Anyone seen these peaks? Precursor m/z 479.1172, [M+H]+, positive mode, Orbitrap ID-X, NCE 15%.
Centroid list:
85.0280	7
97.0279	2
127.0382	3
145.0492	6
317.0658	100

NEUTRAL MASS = 478.1111
NEUTRAL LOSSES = C6H10O5 (an anhydrohexose) to 317.0658
FORMULA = C22H22O12
CLASS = Flavonoid glycosides
SMILES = COc1cc(-c2oc3cc(O)cc(O)c3c(=O)c2OC2OC(CO)C(O)C(O)C2O)ccc1O
NAME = isorhamnetin-3-O-glucoside
REPORTED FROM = Ginkgo biloba, Brassica rapa, Anthyllis onobrychoides and 65 more
